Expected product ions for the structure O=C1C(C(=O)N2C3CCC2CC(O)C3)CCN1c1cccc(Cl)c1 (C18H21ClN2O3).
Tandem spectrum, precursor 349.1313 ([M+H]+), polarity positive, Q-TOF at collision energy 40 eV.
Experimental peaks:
[91.055,8.6%];[93.070,16.0%];[106.065,100.0%];[128.107,17.3%];[155.027,41.7%];[194.037,30.0%];[222.032,21.0%]
